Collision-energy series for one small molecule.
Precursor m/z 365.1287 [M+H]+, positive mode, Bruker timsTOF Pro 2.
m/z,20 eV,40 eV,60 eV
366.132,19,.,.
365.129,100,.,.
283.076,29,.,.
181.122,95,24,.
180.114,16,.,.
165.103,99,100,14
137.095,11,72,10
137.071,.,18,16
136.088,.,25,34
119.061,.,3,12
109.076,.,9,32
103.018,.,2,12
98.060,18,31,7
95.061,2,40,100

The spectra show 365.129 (C16H21N4O4S+) as the strongest signal at low energy, with 95.061 (C5H7N2+) taking its place at high energy.
Determine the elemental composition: C16H20N4O4S. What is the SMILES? O1CCCC(NS(=O)(=O)c2cccc(C(N)=O)c2)C1c1cnn(C)c1.
